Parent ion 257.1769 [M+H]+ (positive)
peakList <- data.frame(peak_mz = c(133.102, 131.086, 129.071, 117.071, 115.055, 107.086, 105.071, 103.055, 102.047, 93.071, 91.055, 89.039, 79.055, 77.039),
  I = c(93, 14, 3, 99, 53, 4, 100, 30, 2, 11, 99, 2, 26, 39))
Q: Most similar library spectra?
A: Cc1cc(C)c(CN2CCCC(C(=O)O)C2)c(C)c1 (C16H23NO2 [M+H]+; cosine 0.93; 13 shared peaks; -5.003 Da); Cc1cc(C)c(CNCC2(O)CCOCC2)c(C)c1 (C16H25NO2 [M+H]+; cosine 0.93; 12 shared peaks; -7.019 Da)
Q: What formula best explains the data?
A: C15H20N4
Q: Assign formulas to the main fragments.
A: 133.102 C10H13+, 117.071 C9H9+, 115.055 C9H7+, 105.071 C8H9+, 91.055 C7H7+
Q: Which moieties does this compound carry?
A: benzene ring
Q: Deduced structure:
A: Cc1cc(C)c(CNc2nnc(C)c(C)n2)c(C)c1
Q: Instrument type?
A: Bruker timsTOF Pro 2
Q: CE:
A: 60 eV
Q: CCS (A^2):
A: 161.0
